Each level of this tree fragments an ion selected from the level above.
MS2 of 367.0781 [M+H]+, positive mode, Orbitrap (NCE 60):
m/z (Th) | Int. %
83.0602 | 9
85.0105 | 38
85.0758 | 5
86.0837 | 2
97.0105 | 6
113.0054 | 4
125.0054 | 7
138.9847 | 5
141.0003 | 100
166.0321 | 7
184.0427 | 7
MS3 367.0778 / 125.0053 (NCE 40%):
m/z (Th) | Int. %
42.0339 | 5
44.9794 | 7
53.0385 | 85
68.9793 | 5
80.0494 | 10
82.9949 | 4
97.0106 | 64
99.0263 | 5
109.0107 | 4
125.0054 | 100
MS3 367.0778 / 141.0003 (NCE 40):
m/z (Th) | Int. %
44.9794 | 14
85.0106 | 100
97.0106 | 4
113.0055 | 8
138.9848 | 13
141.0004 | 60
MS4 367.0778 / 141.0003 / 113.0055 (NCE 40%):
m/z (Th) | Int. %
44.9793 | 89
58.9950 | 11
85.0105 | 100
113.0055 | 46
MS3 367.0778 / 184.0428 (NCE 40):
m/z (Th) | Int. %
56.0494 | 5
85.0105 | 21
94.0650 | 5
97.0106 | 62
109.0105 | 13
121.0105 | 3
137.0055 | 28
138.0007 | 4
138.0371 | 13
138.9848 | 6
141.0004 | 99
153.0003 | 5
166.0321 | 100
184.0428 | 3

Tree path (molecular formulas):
C16H19N2O4S2+, minus C10H14N2O3S gives C6H5OS+
C16H19N2O4S2+, minus C10H14N2O2S gives C6H5O2S+, minus CO gives C5H5OS+
C16H19N2O4S2+, minus C8H9NO2S gives C8H10NO2S+
Molecular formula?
C16H18N2O4S2
Molecule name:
3-{[4-(benzenesulfonyl)piperazin-1-yl]methyl}thiophene-2-carboxylic acid
Structure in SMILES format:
O=C(O)c1sccc1CN1CCN(S(=O)(=O)c2ccccc2)CC1
